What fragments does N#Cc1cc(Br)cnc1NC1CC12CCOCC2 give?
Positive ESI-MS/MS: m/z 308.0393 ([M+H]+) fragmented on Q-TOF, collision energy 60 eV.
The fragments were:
155.9450 (100)
180.9400 (70)
182.9557 (54)
77.0394 (50)
79.0551 (31)
119.0484 (31)
91.0545 (29)
101.0141 (28)
76.0194 (28)
104.0376 (27)
209.9673 (25)
81.0707 (24)
92.0370 (21)
153.9296 (21)
103.0288 (15)
182.0718 (14)
